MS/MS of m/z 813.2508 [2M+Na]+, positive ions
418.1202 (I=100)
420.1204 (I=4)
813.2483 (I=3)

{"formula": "C21H21N3O3S", "instrument": "Bruker timsTOF Pro 2", "collision_energy": "20/40/60 eV combined", "ccs": "277.4"}
